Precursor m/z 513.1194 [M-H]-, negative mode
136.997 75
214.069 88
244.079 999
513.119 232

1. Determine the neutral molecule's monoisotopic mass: 514.1286
2. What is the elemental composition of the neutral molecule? C25H21F3N4O3S
3. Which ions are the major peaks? 214.069 C13H12NS-, 136.997 C3F3N2O-
4. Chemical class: Organoheterocyclic compounds > Azoles > Oxadiazoles
5. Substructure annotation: amide; benzene ring; thiazole; trifluoromethyl
6. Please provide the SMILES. n1oc(C(F)(F)F)nc1-c1cccc(C(=O)NCC2(c3nc(-c4ccccc4)cs3)CCOCC2)c1
7. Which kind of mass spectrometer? Orbitrap ID-X
8. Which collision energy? NCE 20/30/60 merged
